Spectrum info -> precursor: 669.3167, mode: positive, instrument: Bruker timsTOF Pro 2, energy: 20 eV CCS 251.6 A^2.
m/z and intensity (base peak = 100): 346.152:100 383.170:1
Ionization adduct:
[2M+Na]+
Best-fit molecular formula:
C19H21N3O2
Annotate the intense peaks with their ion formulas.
346.152 C19H21N3NaO2+
